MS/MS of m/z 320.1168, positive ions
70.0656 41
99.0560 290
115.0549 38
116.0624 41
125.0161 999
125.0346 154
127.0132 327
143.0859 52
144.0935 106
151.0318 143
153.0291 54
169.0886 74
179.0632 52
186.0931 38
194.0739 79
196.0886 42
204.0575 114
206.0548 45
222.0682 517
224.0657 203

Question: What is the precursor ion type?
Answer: [M+H]+
Question: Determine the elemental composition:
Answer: C16H18ClN3O2
Question: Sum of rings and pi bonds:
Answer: 9
Question: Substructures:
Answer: urea, benzene ring, pyrrolidine, aryl chloride
Question: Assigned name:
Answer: 2-[(2-chlorophenyl)methyl]-N-(5-methyl-1,2-oxazol-3-yl)pyrrolidine-1-carboxamide
Question: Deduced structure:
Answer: Cc1cc(NC(=O)N2CCCC2Cc2ccccc2Cl)no1
Question: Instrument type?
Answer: Bruker timsTOF Pro 2
Question: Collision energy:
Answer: 40 eV
Question: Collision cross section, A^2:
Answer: 166.1
